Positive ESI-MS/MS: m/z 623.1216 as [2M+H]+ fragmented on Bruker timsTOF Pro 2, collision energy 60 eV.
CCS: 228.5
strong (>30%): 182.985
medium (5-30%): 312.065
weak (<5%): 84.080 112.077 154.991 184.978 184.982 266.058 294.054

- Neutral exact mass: 311.0561
- Which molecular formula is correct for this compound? C14H14ClNO5
- Determine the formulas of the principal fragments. 294.054 C14H13ClNO4+; 182.985 C8H4ClO3+; 112.077 C6H10NO+
- Total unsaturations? 8
- Substructures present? carboxylic acid; amide; benzene ring; piperidine; aryl chloride
- Can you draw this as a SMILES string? OC(=O)C1CCCN(C(=O)c2cc(Cl)c3c(c2)OCO3)C1
